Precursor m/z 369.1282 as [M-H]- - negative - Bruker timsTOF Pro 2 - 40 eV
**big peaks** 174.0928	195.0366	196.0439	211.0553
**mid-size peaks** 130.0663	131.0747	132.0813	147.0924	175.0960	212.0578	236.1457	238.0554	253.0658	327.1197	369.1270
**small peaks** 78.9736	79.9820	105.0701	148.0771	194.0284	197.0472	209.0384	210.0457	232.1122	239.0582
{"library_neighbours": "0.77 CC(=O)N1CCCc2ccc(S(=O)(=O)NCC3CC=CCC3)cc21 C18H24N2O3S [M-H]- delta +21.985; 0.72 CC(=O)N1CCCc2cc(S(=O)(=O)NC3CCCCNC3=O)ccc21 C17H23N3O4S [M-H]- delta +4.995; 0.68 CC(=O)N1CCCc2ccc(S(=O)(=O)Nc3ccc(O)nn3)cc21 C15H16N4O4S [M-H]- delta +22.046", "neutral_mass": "370.1351", "candidate_formulas": "C20H22N2O3S (+1.0 ppm), C11H22F4N2O7 (-2.3 ppm), C23H18F4 (+2.7 ppm); 102 CHNOPSFCl formulas within 10 ppm", "formula": "C20H22N2O3S", "fragments": "196.0439 C9H10NO2S-; 195.0366 C9H9NO2S-; 174.0928 C11H12NO-", "smiles": "CC(=O)N1CCCc2ccc(S(=O)(=O)NCC3Cc4ccccc43)cc21"}
